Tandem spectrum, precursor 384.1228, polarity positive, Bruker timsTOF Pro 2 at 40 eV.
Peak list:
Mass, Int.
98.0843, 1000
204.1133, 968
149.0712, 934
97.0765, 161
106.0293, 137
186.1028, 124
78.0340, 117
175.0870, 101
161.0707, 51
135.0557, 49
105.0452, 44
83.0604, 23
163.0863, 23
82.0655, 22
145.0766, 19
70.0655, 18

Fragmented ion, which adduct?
[M+H]+
Top-ranked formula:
C19H18ClN5O2
Please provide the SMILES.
O=C(c1ccccn1)N1CCN(Cc2nnc(-c3ccccc3Cl)o2)CC1
Which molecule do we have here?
1-{[5-(2-chlorophenyl)-1,3,4-oxadiazol-2-yl]methyl}-4-(pyridine-2-carbonyl)piperazine
